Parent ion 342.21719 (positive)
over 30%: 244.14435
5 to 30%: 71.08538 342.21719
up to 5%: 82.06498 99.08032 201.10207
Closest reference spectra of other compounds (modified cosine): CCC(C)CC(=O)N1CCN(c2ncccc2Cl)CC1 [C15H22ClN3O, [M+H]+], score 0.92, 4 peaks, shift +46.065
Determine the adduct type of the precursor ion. [M+H]+
Composition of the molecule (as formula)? C20H27N3O2
Structural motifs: amide; benzene ring; piperidine
Output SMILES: CCC(CC)C(=O)N1CCC(Cc2nnc(-c3ccccc3)o2)CC1
MS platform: Orbitrap ID-X
CE: 20% (normalized)
